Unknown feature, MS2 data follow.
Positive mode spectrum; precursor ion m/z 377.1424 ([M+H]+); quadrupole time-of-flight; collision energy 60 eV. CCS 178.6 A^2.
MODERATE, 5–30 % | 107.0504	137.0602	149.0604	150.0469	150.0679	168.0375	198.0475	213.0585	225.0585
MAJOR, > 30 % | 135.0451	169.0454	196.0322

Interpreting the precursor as [M+H]+ gives M = 377.1424 - 1.0073, i.e. 376.1351 Da.
Candidate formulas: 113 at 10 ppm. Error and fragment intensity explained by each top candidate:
C19H22FN2O3P -0.2 ppm, 100%
C11H18F2N10OS -0.7 ppm, 100%
C18H18F2N4O3 +1.1 ppm, 100%
C13H16N10O4 -1.3 ppm, 100%
C14H17FN10S +2.3 ppm, 100%
NOTE: C18H18F2N4O3 and C13H16N10O4 tie on coverage -> reporting C18H18F2N4O3 (+1.1 ppm, RDBE 11)
Working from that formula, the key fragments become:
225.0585 C9H7F2N4O+, loss of C9H12O2
213.0585 C8H7F2N4O+, loss of C10H12O2
198.0475 C8H6F2N3O+, loss of C10H13NO2
196.0322 C8H4F2N3O+, loss of C10H15NO2
168.0375 C7H4F2N3+, loss of C11H15NO3
Observed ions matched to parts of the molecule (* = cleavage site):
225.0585 *CNC(=O)c1ccc2nnc(C(F)F)n2c1
213.0585 *NC(=O)c1ccc2nnc(C(F)F)n2c1
198.0475 *C(=O)c1ccc2nnc(C(F)F)n2c1
196.0322 *C(=O)c1ccc2nnc(C(F)F)n2c1
Conclusion: 3-(difluoromethyl)-N-[2-(3,4-dimethoxyphenyl)ethyl]-[1,2,4]triazolo[4,3-a]pyridine-6-carboxamide, C18H18F2N4O3, COc1cc(CCNC(=O)c2ccc3nnc(C(F)F)n3c2)ccc1OC.
